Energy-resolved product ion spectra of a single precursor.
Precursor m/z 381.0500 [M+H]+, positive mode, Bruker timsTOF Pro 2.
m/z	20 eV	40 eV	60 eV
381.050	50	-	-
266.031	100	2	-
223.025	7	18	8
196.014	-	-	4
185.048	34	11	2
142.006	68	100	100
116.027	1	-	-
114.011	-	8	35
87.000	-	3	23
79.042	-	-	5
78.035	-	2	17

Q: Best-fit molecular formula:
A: C14H13Cl2F3N4O
Q: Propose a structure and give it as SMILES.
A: Cn1cc(Cl)cc1C(=O)NCCNc1ncc(C(F)(F)F)cc1Cl
